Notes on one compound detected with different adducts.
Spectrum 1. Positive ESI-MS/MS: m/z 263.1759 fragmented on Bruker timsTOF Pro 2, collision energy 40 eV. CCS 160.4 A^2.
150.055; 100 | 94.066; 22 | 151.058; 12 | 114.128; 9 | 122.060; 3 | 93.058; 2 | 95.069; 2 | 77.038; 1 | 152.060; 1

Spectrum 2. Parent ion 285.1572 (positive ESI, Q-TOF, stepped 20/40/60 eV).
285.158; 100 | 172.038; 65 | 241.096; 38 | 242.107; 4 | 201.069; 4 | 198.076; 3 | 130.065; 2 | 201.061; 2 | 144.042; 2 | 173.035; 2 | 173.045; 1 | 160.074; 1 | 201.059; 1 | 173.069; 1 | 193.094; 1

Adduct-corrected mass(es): 262.1686 from 263.1759 as [M+H]+, 262.1680 from 285.1572 as [M+Na]+.
Suggest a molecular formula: C15H22N2O2. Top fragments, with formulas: from the [M+H]+ precursor, 150.055 C8H8NO2+, 114.128 C7H16N+, 94.066 C6H8N+. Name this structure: 3-(azocane-1-carbonyl)-4,6-dimethyl-1,2-dihydropyridin-2-one. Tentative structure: Cc1cc(C)c(C(=O)N2CCCCCCC2)c(=O)[nH]1.
